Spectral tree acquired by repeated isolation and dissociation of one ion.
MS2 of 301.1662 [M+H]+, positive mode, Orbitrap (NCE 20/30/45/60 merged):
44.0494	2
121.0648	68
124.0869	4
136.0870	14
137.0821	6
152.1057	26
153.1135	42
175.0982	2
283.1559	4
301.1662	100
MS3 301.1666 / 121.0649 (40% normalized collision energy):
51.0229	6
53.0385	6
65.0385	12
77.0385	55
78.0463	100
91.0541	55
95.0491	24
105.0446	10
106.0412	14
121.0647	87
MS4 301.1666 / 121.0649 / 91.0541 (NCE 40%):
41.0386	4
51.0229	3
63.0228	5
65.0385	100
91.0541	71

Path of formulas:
C16H21N4O2+, minus C8H12N4O gives C8H9O+, minus CH2O gives C7H7+
FORMULA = C16H20N4O2
SMILES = c1(CC(=O)NCc2ccnc(N(C)C)n2)ccc(OC)cc1
